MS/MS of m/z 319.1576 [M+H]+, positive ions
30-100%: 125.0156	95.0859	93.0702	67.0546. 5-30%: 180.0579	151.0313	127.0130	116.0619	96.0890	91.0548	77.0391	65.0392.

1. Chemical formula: C18H23ClN2O
2. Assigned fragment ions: 180.0579 C10H11ClN+, 151.0313 C9H8Cl+, 125.0156 C7H6Cl+, 95.0859 C7H11+, 93.0702 C7H9+, 91.0548 C7H7+, 77.0391 C6H5+, 67.0546 C5H7+
3. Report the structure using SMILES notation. C1CC1C(NC(=O)CNC1(c2cccc(Cl)c2)CC1)C1CC1
4. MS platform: Bruker timsTOF Pro 2
5. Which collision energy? 40 eV
6. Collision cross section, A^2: 186.0
